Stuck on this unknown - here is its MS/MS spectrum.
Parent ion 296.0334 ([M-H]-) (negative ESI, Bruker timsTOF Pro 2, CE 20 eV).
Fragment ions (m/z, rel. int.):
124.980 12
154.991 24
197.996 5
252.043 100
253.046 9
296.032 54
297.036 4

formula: C13H12ClNO5
groups: carboxylic acid; amide; benzene ring; pyrrolidine; aryl chloride
smiles: O=C(O)C1CCN(C(=O)c2cc(Cl)c3c(c2)OCO3)C1
name: 1-(7-chloro-1,3-dioxaindane-5-carbonyl)pyrrolidine-3-carboxylic acid
